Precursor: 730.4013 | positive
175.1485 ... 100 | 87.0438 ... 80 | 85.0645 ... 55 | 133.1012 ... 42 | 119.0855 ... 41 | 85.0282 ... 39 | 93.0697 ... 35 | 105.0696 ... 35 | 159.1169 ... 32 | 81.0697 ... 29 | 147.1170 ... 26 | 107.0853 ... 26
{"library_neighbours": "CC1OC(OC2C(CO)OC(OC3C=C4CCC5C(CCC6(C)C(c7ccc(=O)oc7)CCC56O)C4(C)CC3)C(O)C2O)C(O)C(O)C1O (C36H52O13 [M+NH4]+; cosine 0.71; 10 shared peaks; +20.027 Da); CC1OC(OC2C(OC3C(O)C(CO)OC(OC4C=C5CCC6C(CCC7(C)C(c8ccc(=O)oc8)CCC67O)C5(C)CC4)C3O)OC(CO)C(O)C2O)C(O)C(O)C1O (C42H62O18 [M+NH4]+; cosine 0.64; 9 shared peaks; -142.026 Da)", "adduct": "[M+NH4]+", "formula": "C36H56O14", "np_class": "Terpenoids / Steroids", "groups": "lactone, alcohol, methoxy, glycoside, steroid-type tetracycle", "smiles": "COC1C(O)C(OC2CC(O)C3(C)C(CCC4C3CCC3(C)C(C5=CC(=O)OC5)CCC43O)C2)OC(C)C1OC1OC(CO)C(O)C(O)C1O", "name": "Acobioside a", "instrument": "Orbitrap ID-X", "collision_energy": "60% (normalized)"}
